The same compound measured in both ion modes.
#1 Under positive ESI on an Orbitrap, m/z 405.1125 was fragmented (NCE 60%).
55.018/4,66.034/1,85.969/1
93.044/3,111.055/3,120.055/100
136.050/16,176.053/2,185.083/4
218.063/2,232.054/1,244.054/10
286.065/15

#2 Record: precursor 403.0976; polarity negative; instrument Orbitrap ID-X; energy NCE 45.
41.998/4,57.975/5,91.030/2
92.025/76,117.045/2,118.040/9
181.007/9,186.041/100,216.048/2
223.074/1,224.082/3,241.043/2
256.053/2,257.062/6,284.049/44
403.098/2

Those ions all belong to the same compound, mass 404.1052 from 405.1125 as [M+H]+, 404.1049 from 403.0976 as [M-H]-.
formula: C20H16N6O2S
fragments: from the [M+H]+ precursor, 286.065 C14H12N3O2S+, 244.054 C12H10N3OS+, 120.055 C6H6N3+, 55.018 C3H3O+
smiles: Cc1sc(NC(=O)c2nccn3ccnc23)nc1-c1ccc2c(c1)CCC(=O)N2
